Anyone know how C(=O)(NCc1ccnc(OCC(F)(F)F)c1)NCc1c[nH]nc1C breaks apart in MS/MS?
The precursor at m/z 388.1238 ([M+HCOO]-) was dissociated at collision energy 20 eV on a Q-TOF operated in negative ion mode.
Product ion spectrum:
# Dominant, > 30 %
248.0660; 342.1185
# Intermediate, 5–30 %
299.1129
